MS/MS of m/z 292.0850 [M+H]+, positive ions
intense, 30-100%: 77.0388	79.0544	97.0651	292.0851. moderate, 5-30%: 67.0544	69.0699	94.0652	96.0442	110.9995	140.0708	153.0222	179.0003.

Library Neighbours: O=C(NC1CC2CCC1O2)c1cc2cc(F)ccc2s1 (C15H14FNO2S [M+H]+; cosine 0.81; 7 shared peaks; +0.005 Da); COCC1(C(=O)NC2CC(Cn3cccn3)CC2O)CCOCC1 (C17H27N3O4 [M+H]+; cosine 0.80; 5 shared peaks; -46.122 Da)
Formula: C14H14ClN3O2
Fragments: 97.0651 C6H9O+, 79.0544 C6H7+, 77.0388 C6H5+
Rdbe: 9
Smiles: OCC1C2CN(c3nc(-c4cccc(Cl)c4)no3)CC12
Instrument: Bruker timsTOF Pro 2
Collision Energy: 20/40/60 eV combined
Ccs: 170.6
